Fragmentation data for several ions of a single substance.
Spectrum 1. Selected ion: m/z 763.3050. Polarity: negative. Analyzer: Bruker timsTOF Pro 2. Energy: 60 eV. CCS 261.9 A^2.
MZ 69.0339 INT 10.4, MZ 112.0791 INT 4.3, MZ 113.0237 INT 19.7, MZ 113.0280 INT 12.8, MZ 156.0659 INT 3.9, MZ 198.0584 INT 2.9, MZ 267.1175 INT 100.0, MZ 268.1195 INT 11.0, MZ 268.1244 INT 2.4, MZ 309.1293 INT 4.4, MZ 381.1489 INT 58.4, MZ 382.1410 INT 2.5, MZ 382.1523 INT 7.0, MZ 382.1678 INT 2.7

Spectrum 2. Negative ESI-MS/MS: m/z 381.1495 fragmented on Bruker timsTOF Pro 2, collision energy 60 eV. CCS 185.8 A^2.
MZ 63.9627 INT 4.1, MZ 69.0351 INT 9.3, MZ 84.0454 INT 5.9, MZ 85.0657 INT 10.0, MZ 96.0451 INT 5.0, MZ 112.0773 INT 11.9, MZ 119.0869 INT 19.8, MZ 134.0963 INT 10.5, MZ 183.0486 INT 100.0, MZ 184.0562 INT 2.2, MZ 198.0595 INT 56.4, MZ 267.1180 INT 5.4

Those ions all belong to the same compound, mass 382.1561 from 763.3050 as [2M-H]-, 382.1568 from 381.1495 as [M-H]-.
What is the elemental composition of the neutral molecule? C18H26N2O5S
Fragment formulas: from the [2M-H]- precursor, 381.1489 C18H25N2O5S-, 267.1175 C13H19N2O2S-, 156.0659 C7H10NO3-, 113.0237 C5H5O3-, 69.0339 C4H5O-
Putative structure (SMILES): CC(C)c1ccc(S(=O)(=O)N2CCN(C(=O)CCCC(=O)O)CC2)cc1
Assigned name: 5-oxo-5-{4-[4-(propan-2-yl)benzenesulfonyl]piperazin-1-yl}pentanoic acid
